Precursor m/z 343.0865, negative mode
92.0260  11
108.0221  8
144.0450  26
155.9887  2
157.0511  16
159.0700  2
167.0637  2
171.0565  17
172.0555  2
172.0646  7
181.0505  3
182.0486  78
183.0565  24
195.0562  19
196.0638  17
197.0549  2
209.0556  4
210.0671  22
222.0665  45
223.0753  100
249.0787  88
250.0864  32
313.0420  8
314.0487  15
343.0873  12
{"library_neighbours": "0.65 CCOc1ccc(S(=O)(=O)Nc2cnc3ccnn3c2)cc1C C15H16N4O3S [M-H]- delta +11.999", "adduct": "[M-H]-", "candidate_formulas": "C19H12F4N2 (+0.3 ppm), C16H16N4O3S (-1.6 ppm), C11H19F3N4OS2 (-4.2 ppm), C10H22FN4O2PS2 (+9.3 ppm), C13H19F3O5S (+9.4 ppm); 93 CHNOPSFCl formulas within 10 ppm", "formula": "C16H16N4O3S", "fragments": "314.0487 C14H10N4O3S-; 313.0420 C14H9N4O3S-; 157.0511 C8H5N4-", "groups": "sulfonamide; benzene ring; pyridine; pyrazole", "smiles": "c1cnc(-n2cccn2)c(NS(=O)(=O)c2ccc(OCC)cc2)c1", "instrument": "Bruker timsTOF Pro 2", "collision_energy": "40 eV", "ccs": "181.0"}
